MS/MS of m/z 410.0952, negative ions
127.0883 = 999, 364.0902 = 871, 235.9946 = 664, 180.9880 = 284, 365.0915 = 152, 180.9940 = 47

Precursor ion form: [M+HCOO]-
Possible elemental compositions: C17H20ClN3O2S (+1.4 ppm), C16H25Cl2NO2S (-3.6 ppm), C10H19N7O4S2 (+8.2 ppm); 117 CHNOPSFCl formulas within 10 ppm
Give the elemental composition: C17H20ClN3O2S
List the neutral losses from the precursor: CH2O2 (formic acid from the adduct) to 364.0902
Structural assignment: Cc1c(CNC(=O)N2CCC(CC(N)=O)C2)sc2ccc(Cl)cc12
MS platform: Bruker timsTOF Pro 2
Which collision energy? stepped 20/40/60 eV
CCS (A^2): 199.7
